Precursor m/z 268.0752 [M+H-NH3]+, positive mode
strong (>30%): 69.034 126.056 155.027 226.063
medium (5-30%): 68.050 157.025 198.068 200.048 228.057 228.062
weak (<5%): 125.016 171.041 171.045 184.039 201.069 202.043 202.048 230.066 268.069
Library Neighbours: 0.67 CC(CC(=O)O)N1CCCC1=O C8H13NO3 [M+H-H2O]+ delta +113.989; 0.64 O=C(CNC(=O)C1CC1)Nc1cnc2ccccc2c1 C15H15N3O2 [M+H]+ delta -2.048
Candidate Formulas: C11H14ClFN6 (-2.7 ppm), C10H20O7S (+5.3 ppm), C13H17ClN2O3 (+6.0 ppm), C13H14F2N2O3 (-9.8 ppm); 34 CHNOPSFCl formulas within 10 ppm
Formula: C13H17ClN2O3
Precursor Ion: C13H15ClNO3+
Smiles: c1cc(Cl)cc(C)c1OCC(=O)NC(C)CC(N)=O
Instrument: Bruker timsTOF Pro 2
Collision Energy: 20 eV
Ccs: 169.4
